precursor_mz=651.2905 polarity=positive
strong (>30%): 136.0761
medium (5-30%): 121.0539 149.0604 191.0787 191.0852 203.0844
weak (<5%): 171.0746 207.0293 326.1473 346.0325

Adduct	[2M+H]+
Formula	C18H19N3O3
Fragments	136.0761 C8H10NO+; 121.0539 C7H7NO+
Groups	methoxy; aniline nitrogen; benzene ring
Smiles	CCOc1ccc(-c2nnc(CNc3ccccc3OC)o2)cc1
Instrument	Bruker timsTOF Pro 2
Collision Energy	60 eV
